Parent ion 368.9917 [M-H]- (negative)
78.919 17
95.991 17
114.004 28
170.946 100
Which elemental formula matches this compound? C14H15BrN2O3S. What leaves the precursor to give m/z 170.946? C8H10N2O2S. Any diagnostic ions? 78.919 = bromide. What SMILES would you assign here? CC(Oc1ccc(Br)cc1)C(=O)NCc1nc(CO)cs1. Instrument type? Bruker timsTOF Pro 2. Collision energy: 40 eV. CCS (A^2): 180.0.
